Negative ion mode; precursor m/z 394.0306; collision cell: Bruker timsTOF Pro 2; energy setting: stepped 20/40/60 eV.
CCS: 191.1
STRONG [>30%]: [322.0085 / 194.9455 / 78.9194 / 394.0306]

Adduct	[M-H]-
Formula	C17H18BrNO5
Groups	carboxylic acid; amide; benzene ring; furan; aryl bromide
Smiles	O=C(O)CCN(C(=O)c1cc2cccc(Br)c2o1)C1CCOCC1
